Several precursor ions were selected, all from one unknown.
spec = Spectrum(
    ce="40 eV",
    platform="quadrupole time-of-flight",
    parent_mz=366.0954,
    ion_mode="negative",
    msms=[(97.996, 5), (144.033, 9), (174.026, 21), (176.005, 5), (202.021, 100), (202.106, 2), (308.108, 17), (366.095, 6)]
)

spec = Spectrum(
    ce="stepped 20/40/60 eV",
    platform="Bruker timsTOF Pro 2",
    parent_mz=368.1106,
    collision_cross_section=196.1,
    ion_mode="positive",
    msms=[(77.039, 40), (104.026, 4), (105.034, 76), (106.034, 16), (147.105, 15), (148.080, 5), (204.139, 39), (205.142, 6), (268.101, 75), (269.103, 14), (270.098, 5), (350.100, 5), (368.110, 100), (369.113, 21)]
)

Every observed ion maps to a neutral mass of 367.1027 from 366.0954 as [M-H]-, 367.1033 from 368.1106 as [M+H]+.
FORMULA: C16H21N3O3S2
FRAGMENTS: from the [M+H]+ precursor, 350.100 C16H20N3O2S2+; 268.101 C13H18NO3S+; 148.080 C6H14NOS+; 105.034 C7H5O+; 77.039 C6H5+
SMILES: c1cnc(NC(=O)c2ccc(S(=O)(=O)N(CCC)CCC)cc2)s1
